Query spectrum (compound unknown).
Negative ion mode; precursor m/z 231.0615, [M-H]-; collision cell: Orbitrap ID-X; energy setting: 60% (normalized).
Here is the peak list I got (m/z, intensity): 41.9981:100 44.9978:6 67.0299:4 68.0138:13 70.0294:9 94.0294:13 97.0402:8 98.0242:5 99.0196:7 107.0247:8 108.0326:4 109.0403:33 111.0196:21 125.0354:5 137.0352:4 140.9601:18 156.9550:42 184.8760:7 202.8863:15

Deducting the [M-H]- adduct from the precursor gives 231.0615 + 1.0073 = 232.0688 Da.
Accurate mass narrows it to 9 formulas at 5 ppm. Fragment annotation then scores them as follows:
C6H14F2N2O3S -2.3 ppm, 36%
C9H13FN2O2S +2.6 ppm, 74%
C8H12N2O6 -3.3 ppm, 74%
Equal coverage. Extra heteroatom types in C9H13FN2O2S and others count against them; C8H12N2O6 stands (-3.3 ppm, RDBE 4).
The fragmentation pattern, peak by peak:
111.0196 C4H3N2O2-, loss of C4H8O4
109.0403 C5H5N2O-, loss of C3H6O5
107.0247 C5H3N2O-, loss of C3H8O5
99.0196 C3H3N2O2-, loss of C5H8O4
97.0402 C4H5N2O-, loss of C4H6O5
94.0294 C5H4NO-, loss of C3H7NO5
70.0294 C3H4NO-, loss of C5H7NO5
68.0138 C3H2NO-, loss of C5H9NO5
41.9981 CNO-, loss of C7H11NO5; cyanate
These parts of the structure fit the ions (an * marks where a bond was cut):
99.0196 *C1NC(=O)C(=O)N1*
Matched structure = kifunensine, C8H12N2O6, O=C1NC2C(O)C(O)C(O)C(CO)N2C1=O
Compound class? Amino acids, peptides, and analogues
